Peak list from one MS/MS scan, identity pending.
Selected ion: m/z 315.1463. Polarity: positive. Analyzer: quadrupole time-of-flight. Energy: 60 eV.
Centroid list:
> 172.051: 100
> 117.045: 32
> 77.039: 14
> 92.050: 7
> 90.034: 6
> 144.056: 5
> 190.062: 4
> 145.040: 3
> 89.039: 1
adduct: [M+H]+
formula: C16H18N4O3
groups: carboxylic acid, amide, benzene ring, piperidine
smiles: CC1(C(=O)O)CCN(C(=O)c2ncn(-c3ccccc3)n2)CC1
